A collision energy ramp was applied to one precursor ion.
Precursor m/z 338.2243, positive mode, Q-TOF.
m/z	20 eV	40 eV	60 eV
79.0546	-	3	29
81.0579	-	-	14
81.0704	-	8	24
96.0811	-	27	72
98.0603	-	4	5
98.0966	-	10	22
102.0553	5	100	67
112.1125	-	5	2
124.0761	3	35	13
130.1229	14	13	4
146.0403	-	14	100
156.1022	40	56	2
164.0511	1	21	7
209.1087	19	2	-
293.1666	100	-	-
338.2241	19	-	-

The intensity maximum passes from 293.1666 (C16H22FN2O2+) at low energy to 146.0403 (C9H5FN+) at high energy.
Q: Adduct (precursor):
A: [M+H]+
Q: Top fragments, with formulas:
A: 293.1666 C16H22FN2O2+, 209.1087 C11H14FN2O+, 164.0511 C9H7FNO+, 156.1022 C8H14NO2+, 146.0403 C9H5FN+, 130.1229 C7H16NO+, 124.0761 C7H10NO+, 98.0966 C6H12N+
Q: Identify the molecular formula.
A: C18H28FN3O2
Q: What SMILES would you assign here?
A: COCC1CCCN(C(=O)NCC(c2ccc(F)cc2)N(C)C)C1
